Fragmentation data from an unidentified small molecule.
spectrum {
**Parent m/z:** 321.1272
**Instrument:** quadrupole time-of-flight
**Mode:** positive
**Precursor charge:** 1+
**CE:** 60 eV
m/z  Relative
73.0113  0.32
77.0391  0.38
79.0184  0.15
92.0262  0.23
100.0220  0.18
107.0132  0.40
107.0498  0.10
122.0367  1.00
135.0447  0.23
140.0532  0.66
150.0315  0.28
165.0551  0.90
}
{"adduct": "[M+H]+", "formula": "C16H20N2O3S", "smiles": "c1c(OC)ccc(C(=O)NC(C)(C)c2ncc(C)s2)c1OC", "name": "2,4-dimethoxy-N-[2-(5-methyl-1,3-thiazol-2-yl)propan-2-yl]benzamide"}
